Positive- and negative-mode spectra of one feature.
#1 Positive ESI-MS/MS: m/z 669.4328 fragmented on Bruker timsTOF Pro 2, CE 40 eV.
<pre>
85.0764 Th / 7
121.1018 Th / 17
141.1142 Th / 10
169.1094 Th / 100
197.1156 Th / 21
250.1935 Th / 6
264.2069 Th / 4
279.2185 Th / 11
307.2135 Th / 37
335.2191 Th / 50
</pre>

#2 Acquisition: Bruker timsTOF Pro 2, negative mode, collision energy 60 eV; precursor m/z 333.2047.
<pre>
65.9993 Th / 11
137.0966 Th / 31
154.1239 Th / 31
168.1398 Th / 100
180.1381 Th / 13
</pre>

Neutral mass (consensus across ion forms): 334.2128 from 669.4328 as [2M+H]+; 334.2120 from 333.2047 as [M-H]-
Top-ranked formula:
C16H26N6O2
Assigned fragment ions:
from the [M-H]- precursor, 180.1381 C11H18NO-; 168.1398 C10H18NO-; 154.1239 C9H16NO-; 137.0966 C9H13O-
Annotated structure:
O=C(CCC1CCCCC1)N1CCN(C(=O)Cn2cnnn2)CC1
